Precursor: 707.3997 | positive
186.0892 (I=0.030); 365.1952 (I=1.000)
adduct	[2M+Na]+
formula	C19H26N4O2
fragments	365.1952 C19H26N4NaO2+
name	3-methyl-N-[1-(3-methylbutyl)-1H-pyrazol-3-yl]-2,3,4,5-tetrahydro-1,4-benzoxazepine-4-carboxamide
smiles	CC(C)CCn1ccc(NC(=O)N2Cc3ccccc3OCC2C)n1
instrument	Bruker timsTOF Pro 2
collision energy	20/40/60 eV combined
ccs	262.2
